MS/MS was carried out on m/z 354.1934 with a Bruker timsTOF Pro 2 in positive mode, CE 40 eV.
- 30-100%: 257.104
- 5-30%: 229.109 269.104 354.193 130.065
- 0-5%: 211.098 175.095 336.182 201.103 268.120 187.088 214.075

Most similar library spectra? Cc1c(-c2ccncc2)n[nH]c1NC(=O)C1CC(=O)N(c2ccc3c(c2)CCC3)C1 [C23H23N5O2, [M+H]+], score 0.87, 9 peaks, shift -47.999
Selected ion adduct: [M+H]+
Identify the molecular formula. C19H23N5O2
Connectivity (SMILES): Cc1c(-c2ccncc2)n[nH]c1NC(=O)C1CC(=O)N(C2CCCC2)C1
